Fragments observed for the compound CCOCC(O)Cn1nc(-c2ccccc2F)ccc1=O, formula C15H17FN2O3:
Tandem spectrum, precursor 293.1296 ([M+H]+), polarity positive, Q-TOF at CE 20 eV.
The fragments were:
tall (30-100%) | 247.0884
medium (5-30%) | 85.0654, 203.0621, 275.1195
short (0-5%) | 191.0620, 229.0780, 293.1302
Collision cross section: 165.1
